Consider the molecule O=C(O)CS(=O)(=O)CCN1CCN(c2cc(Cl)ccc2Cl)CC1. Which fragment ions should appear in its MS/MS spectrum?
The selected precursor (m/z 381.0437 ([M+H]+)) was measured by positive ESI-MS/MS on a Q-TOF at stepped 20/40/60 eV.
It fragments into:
strong (>30%): 381.044 [C14H19Cl2N2O4S+] 188.004 [C8H8Cl2N+]
medium (5-30%): 243.046 228.022 200.004 [C9H8Cl2N+] 195.069 171.972 [C7H4Cl2N+] 152.027 [C8H7ClN+]
